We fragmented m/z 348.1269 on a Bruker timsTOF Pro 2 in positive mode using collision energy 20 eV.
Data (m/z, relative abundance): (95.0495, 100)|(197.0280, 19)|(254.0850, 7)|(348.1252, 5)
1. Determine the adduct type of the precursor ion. [M+H]+
2. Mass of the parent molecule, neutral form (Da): 347.1191
3. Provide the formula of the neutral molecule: C18H21NO4S
4. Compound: N-cyclopropyl-N-[1-(furan-2-yl)ethyl]-5-methanesulfonyl-2-methylbenzamide
5. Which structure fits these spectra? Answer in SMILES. N(C(=O)c1cc(S(C)(=O)=O)ccc1C)(C1CC1)C(C)c1ccco1
